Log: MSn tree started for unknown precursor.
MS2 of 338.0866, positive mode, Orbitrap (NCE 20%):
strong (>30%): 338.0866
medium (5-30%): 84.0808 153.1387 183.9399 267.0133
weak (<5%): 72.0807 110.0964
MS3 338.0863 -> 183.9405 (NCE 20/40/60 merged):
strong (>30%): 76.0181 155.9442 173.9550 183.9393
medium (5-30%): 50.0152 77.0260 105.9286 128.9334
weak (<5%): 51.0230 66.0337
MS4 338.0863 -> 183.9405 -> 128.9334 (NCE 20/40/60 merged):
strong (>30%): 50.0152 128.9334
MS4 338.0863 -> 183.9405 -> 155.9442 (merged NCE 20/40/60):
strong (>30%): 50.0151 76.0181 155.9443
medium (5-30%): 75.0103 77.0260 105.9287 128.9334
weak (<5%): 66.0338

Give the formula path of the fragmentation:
C15H21BrN3O+ -(C9H18N2)-> C6H3BrNO+ -(C2HNO)-> C4H2Br+
C15H21BrN3O+ -(C9H18N2)-> C6H3BrNO+ -(CO)-> C5H3BrN+
1. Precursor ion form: [M+H]+
2. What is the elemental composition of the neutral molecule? C15H20BrN3O
3. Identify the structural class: Pyridines and derivatives / Pyridinecarboxylic acids and derivatives
4. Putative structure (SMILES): O=C(c1cncc(Br)c1)N1CCC(N2CCCC2)CC1
